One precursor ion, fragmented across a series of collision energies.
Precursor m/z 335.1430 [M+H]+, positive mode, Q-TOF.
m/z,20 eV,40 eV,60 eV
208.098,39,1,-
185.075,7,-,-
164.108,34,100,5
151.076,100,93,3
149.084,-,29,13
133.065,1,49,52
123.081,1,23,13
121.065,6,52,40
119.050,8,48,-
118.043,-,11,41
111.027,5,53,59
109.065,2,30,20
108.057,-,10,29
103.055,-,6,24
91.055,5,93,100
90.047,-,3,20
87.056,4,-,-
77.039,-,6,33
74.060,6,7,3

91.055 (C7H7+) becomes the base peak at high energy, while 151.076 (C9H11O2+) holds that role at low energy.
Fragments: 208.098 C11H14NO3+, 164.108 C10H14NO+, 151.076 C9H11O2+, 149.084 C9H11NO+, 133.065 C9H9O+, 123.081 C8H11O+, 121.065 C8H9O+, 119.050 C8H7O+
Formula: C17H22N2O3S
Smiles: N(C)(C(=O)NCc1ccc(C)s1)C(CO)c1ccc(OC)cc1
